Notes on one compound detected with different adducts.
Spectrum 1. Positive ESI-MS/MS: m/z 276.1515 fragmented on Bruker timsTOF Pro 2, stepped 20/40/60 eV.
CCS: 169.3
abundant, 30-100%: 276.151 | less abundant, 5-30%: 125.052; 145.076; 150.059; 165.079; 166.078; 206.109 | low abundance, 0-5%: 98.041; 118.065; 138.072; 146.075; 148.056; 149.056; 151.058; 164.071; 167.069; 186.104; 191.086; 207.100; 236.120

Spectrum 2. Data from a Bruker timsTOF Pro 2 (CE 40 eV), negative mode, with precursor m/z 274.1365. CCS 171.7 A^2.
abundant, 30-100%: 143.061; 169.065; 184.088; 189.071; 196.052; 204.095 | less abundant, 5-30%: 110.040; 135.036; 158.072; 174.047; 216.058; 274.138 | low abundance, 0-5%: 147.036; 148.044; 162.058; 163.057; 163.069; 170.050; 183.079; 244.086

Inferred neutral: 275.1442 from 276.1515 as [M+H]+, 275.1438 from 274.1365 as [M-H]-
- Proposed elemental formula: C15H18FN3O
- Assign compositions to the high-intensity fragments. from the [M+H]+ precursor, 206.109 C11H13FN3+, 148.056 C9H7FN+, 138.072 C8H9FN+
- Please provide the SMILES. CCCC(=O)Nc1ccc(-n2nc(C)cc2C)c(F)c1
- What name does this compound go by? N-[4-(3,5-dimethyl-1H-pyrazol-1-yl)-3-fluorophenyl]butanamide
